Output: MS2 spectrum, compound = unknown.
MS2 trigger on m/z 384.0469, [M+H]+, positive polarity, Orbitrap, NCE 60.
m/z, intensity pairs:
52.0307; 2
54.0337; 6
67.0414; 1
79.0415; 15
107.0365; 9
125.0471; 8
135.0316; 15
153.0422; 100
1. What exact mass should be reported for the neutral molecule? 383.0392
2. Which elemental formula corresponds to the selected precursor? C15H9F7NO3+
3. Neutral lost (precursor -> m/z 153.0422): C8H2F7
4. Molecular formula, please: C15H8F7NO3
5. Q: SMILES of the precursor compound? O=C(O)c1cc(NCc2c(F)c(F)c(C(F)(F)F)c(F)c2F)ccc1O
6. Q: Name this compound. Nelonemdaz
